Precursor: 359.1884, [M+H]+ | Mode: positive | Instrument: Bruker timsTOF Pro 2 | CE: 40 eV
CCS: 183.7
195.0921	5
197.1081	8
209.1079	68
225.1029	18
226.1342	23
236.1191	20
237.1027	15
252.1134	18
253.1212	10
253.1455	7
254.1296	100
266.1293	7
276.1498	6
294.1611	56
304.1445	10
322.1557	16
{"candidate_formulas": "C13H29Cl2FN6 (-1.0 ppm), C19H23FN4O2 (+1.7 ppm), C22H22N4O (+4.9 ppm), C12H28F2N6S2 (+7.3 ppm), C21H26O5 (+8.7 ppm); 62 CHNOPSFCl formulas within 10 ppm", "formula": "C19H23FN4O2", "precursor_ion": "C19H24FN4O2+", "name": "3-[1-(2-fluoro-2-methylpropanoyl)piperidin-3-yl]-1-phenyl-1H-pyrazole-4-carboxamide", "smiles": "CC(C)(F)C(=O)N1CCCC(c2nn(-c3ccccc3)cc2C(N)=O)C1"}
